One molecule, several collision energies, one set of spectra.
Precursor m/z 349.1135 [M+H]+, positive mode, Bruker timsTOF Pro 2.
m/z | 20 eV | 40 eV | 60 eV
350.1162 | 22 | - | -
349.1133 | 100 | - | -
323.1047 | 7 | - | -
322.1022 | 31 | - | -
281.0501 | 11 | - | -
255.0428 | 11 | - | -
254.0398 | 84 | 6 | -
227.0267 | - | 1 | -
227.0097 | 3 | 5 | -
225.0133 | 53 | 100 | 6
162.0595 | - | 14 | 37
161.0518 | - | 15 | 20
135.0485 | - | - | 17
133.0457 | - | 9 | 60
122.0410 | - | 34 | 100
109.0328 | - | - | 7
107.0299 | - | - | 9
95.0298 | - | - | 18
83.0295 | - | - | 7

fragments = 322.1022 C15H17FN3O2S+; 281.0501 C11H10FN4O2S+; 254.0398 C10H9FN3O2S+; 225.0133 C9H6FN2O2S+; 162.0595 C6H12NO2S+; 161.0518 C9H6FN2+; 95.0298 C6H4F+
formula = C16H17FN4O2S
smiles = N#CCN(C1CCCC1)S(=O)(=O)c1cnn(-c2ccccc2F)c1
